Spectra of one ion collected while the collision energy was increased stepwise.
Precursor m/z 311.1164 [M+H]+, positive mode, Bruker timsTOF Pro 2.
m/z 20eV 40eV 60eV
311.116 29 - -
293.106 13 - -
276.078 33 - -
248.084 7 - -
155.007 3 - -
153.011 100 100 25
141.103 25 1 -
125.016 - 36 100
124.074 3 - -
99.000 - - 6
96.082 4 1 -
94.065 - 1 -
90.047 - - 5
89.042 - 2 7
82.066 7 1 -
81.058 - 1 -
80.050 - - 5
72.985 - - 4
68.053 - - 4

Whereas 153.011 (C8H6ClO+) is the most intense fragment under gentle conditions, 125.016 (C7H6Cl+) prevails under harsh ones.
Molecular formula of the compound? C15H19ClN2O3. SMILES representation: Cc1cc(Cl)ccc1C(=O)N1CCCC(O)(CC(N)=O)C1.
